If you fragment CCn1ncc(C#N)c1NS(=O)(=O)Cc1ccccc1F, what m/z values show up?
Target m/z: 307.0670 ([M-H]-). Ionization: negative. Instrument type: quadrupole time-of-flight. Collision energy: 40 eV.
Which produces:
90.010 89
91.018 35
91.031 33
92.026 282
106.029 92
107.037 71
119.037 999
133.052 27
134.060 288
CCS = 164.3
